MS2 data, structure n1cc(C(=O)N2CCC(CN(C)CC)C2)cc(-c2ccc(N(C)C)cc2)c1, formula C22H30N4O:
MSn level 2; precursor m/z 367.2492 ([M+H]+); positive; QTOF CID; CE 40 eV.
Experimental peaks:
1) 197.1082; 1000 = C13H13N2+
2) 225.1030; 293 = C14H13N2O+
3) 182.0846; 60 = C12H10N2+
4) 367.2498; 54 = C22H31N4O+
5) 154.0664; 38 = C11H8N+
6) 227.1191; 32 = C14H15N2O+
7) 170.0975; 29
